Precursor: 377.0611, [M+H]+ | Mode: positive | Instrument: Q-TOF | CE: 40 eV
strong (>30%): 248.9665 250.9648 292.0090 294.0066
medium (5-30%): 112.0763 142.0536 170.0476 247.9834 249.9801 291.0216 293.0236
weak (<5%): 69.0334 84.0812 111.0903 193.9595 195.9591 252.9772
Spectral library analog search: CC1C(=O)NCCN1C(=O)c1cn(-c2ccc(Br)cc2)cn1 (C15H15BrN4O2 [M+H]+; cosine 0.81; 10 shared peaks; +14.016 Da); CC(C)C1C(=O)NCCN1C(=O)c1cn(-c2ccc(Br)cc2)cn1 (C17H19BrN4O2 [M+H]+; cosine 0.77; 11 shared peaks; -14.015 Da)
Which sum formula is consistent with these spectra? C16H17BrN4O2
Substructure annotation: amide, lactam, benzene ring, piperazine, imidazole, aryl bromide
Any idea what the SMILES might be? CC1(C)C(=O)NCCN1C(=O)c1cn(-c2ccc(Br)cc2)cn1
Annotated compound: 4-[1-(4-bromophenyl)-1H-imidazole-4-carbonyl]-3,3-dimethylpiperazin-2-one
